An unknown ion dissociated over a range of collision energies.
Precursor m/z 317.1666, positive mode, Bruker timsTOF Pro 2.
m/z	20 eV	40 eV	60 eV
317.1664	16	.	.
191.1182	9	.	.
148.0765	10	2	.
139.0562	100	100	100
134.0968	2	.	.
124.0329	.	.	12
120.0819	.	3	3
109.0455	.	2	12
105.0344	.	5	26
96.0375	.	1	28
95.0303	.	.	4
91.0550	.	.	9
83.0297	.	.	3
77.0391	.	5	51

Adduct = [M+H]+
Formula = C18H21FN2O2
Smiles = COc1ccc(CN(C)C(=O)c2cccc(N(C)C)c2)cc1F
